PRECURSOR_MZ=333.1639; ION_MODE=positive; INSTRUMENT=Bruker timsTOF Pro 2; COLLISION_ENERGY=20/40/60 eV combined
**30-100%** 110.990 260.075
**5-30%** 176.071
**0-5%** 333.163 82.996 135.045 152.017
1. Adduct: [M+H]+
2. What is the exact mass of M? 332.1558
3. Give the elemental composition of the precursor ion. C18H25N2O2S+
4. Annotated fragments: 260.075 C14H14NO2S+; 176.071 C10H10NO2+; 110.990 C5H3OS+
5. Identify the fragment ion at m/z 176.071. C10H10NO2+
6. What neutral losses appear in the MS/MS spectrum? C4H11N (diethylamine) to 260.075
7. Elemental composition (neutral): C18H24N2O2S
8. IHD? 8
9. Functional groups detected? amide, methoxy, tertiary amine, benzene ring, thiophene
10. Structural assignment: COc1cccc(C(CNC(=O)c2cccs2)N(CC)CC)c1
11. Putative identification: N-[2-(diethylamino)-2-(3-methoxyphenyl)ethyl]thiophene-2-carboxamide
